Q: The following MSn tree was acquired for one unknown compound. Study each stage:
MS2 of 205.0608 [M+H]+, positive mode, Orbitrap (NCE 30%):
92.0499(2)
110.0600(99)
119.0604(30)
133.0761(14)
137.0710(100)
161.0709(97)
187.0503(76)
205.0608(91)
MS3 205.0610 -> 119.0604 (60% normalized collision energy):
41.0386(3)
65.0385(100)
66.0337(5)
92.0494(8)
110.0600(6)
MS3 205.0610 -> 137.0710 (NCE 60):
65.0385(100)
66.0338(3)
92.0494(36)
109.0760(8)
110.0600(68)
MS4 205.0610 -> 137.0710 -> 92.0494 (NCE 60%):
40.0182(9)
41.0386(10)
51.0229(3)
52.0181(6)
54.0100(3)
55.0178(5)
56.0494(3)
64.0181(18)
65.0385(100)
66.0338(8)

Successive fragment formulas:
C10H9N2O3+ -(C3H2O3)-> C7H7N2+
1. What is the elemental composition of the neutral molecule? C10H8N2O3
2. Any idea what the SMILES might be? Cc1ccn2c(=O)c(C(=O)O)cnc2c1
3. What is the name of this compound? 8-methyl-4-oxo-4H-pyrido[1,2-a]pyrimidine-3-carboxylic acid
